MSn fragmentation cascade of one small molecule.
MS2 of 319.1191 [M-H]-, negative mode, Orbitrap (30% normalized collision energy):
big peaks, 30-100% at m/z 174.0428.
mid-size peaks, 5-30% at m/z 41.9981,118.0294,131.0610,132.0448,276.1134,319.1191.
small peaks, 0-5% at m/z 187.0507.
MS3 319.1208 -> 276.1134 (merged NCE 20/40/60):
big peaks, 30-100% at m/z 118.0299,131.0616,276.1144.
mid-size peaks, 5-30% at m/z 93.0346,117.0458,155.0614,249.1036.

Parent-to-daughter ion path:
C18H15N4O2- -(CHNO)-> C17H14N3O-
What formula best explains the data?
C18H16N4O2
Resolved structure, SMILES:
Cn1c(CNC(=O)Cc2noc3ccccc23)nc2ccccc21
